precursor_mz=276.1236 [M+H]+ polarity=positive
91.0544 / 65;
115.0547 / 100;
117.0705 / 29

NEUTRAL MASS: 275.1158
FORMULA: C15H17NO4
SMILES: O=C(O)C1CN(C(=O)C2(c3ccccc3)CC2)CCO1
INSTRUMENT: Bruker timsTOF Pro 2
COLLISION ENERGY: 60 eV
CCS: 158.7
